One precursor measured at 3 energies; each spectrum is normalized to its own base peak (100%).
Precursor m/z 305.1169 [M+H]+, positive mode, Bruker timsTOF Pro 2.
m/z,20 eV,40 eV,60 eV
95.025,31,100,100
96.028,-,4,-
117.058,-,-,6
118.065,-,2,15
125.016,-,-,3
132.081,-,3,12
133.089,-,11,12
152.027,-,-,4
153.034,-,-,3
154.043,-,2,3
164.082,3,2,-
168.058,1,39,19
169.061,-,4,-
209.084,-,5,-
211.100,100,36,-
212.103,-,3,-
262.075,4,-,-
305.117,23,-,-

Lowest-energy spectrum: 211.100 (C11H16ClN2+) on top. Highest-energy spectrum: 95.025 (C4H3N2O+) on top.
What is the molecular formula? C15H17ClN4O. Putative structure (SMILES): Cc1ccc(Cl)cc1N1CCN(C(=O)c2cn[nH]c2)CC1. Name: 1-(5-chloro-2-methylphenyl)-4-(1H-pyrazole-4-carbonyl)piperazine.
